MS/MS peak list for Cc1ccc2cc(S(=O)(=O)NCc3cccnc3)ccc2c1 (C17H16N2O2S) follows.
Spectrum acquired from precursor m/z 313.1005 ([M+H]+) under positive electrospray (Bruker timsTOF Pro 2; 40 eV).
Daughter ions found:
strong (>30%): 107.0613 79.0428
medium (5-30%): 141.0704 313.1013 92.0505
weak (<5%): 93.0584 169.0771 115.0556
Ion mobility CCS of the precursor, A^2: 180.2
